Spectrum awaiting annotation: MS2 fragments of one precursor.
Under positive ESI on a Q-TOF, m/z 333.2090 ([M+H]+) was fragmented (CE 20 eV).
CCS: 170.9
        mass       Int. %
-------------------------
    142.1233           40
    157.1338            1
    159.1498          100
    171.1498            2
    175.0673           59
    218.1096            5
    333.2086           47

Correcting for [M+H]+, the parent compound comes out at 333.2090 - 1.0073 = 332.2017 Da.
formula_candidates=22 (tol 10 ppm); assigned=C18H25FN4O; error=+1.5 ppm; rdbe=8
Candidate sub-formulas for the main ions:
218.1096 C12H13FN3+, loss of C6H13NO
175.0673 C10H8FN2+, loss of C8H18N2O
159.1498 C8H19N2O+, loss of C10H7FN2
142.1233 C8H16NO+, loss of C10H10FN3
The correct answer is [2-(2,6-dimethylmorpholin-4-yl)ethyl]({[3-(4-fluorophenyl)-1H-pyrazol-4-yl]methyl})amine, C18H25FN4O, SMILES CC1CN(CCNCc2c[nH]nc2-c2ccc(F)cc2)CC(C)O1.
